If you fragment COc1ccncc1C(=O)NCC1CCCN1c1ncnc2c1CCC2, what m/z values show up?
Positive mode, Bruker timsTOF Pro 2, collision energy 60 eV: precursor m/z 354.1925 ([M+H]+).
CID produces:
{"peaks": [[136.039, 1000, "C7H6NO2+"], [148.088, 695, "C8H10N3+"], [78.034, 666, "C5H4N+"], [202.134, 355, "C12H16N3+"], [119.061, 240, "C7H7N2+"], [174.103, 157, "C10H12N3+"], [80.049, 134, "C5H6N+"], [160.088, 131, "C9H10N3+"], [107.060, 104, "C6H7N2+"], [92.050, 98, "C6H6N+"], [121.077, 76, "C7H9N2+"], [162.104, 60, "C9H12N3+"], [136.088, 56, "C7H10N3+"], [121.040, 34, "C6H5N2O+"], [93.021, 32], [133.077, 31, "C8H9N2+"]]}
Collision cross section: 179.6
